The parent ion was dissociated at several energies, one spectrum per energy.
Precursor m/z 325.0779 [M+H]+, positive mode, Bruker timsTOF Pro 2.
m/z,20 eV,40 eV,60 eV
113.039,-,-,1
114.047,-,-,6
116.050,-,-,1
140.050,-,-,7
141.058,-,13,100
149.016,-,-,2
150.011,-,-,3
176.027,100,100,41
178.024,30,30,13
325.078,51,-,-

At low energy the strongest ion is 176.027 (C10H7ClN+), but at high energy 141.058 (C10H7N+) outgrows it.
So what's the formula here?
C15H17ClN2O2S
Deduced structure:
CC1CN(Cc2ccc(Cl)c3cccnc23)CCS1(=O)=O
